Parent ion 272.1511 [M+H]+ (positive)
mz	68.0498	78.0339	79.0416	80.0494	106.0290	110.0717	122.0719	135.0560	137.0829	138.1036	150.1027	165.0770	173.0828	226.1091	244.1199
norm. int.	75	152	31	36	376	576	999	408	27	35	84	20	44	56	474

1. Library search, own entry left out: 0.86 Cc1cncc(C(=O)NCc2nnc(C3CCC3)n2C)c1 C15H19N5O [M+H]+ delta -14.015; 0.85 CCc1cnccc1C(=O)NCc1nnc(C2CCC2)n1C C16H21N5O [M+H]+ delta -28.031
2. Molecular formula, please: C14H17N5O
3. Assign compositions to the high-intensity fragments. 244.1199 C12H14N5O+, 122.0719 C6H8N3+, 110.0717 C5H8N3+
4. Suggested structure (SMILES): Cn1c(CNC(=O)c2ccncc2)nnc1C1CCC1
5. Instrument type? Bruker timsTOF Pro 2
6. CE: 40 eV
7. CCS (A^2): 167.7
